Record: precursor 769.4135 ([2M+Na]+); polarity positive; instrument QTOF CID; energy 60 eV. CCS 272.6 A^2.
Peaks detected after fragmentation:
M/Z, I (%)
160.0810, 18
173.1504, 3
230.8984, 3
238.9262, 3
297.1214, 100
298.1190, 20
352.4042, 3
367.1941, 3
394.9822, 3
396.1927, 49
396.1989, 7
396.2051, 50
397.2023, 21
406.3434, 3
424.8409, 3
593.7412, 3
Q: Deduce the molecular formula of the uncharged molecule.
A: C19H27N5O3
Q: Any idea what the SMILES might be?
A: C1CCC(COc2c(C(=O)NCc3cc(C)nc(C)n3)c(C)nn2C)OC1
